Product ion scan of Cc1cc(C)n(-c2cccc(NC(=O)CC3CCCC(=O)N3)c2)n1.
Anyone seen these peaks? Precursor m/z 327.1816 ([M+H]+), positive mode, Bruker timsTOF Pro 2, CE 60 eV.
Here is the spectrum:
# Large [>30%]
98.0609 [C5H8NO+]	132.0693 [C8H8N2+]	173.0963 [C12H13O+]	188.1195 [C11H14N3+]
# Medium [5-30%]
103.0551	120.0817 [C8H10N+]	130.0664 [C9H8N+]	131.0689	144.0822 [C10H10N+]	145.0776 [C9H9N2+]	146.0843 [C9H10N2+]	147.0891	148.0882	159.0928 [C10H11N2+]	171.0925 [C11H11N2+]	172.0943
